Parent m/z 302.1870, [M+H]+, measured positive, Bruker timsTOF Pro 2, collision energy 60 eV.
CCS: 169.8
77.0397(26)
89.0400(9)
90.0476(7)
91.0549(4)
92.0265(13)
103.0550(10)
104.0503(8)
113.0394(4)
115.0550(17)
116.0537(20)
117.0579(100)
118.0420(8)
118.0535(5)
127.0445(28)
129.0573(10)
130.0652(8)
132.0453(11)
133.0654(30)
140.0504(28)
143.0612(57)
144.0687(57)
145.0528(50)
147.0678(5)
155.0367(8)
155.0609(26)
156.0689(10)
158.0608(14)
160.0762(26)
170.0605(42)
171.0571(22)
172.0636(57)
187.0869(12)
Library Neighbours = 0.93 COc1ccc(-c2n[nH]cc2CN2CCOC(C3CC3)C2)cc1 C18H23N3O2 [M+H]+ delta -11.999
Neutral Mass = 301.1790
Formula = C17H23N3O2
Groups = methoxy; secondary amine; benzene ring; pyrazole
Smiles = COc1ccc(-c2n[nH]cc2CNCC2CCCOC2)cc1
